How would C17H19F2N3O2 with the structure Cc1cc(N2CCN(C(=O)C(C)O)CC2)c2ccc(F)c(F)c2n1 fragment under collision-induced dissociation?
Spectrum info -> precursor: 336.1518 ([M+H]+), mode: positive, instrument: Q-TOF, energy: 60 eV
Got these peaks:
ProductMz	221.0889	219.0735	207.0733	195.0741	194.0746	193.0703	180.0622	179.0546
intensity	100	16	84	33	56	91	32	63
annotation	C12H11F2N2+	C12H9F2N2+	C11H9F2N2+	C10H9F2N2+	-	-	C10H8F2N+	C10H7F2N+
Collision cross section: 174.9
